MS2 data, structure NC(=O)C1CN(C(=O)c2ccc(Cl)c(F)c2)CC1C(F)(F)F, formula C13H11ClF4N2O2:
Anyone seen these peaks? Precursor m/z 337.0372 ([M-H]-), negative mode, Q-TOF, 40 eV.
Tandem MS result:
>30% | 96.0451; 141.0476; 224.0723; 225.0684
5-30% | 94.0781
<5% | 27.0125; 66.0478
